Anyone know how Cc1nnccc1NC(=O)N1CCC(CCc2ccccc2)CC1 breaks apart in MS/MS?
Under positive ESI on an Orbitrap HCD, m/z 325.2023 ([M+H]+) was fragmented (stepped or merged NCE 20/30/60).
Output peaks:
<81.0444, 2> <91.0540, 58> <105.0697, 4> <108.0554, 2> <111.0553, 8> <117.0698, 23> <129.0697, 3> <131.0855, 13> <136.0506, 94> <145.1012, 4> <171.1171, 5> <190.1593, 100> <216.1388, 7> <325.2027, 24>
